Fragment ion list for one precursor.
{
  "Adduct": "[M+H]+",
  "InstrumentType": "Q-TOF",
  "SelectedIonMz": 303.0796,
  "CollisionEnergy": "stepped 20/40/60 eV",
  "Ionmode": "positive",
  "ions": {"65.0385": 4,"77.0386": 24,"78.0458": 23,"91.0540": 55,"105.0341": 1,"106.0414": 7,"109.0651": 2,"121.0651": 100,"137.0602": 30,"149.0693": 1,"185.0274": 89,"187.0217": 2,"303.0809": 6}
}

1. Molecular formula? C15H14N2O3S
2. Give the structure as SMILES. COc1ccc(S(=O)(=O)n2cnc3ccccc32)c(C)c1
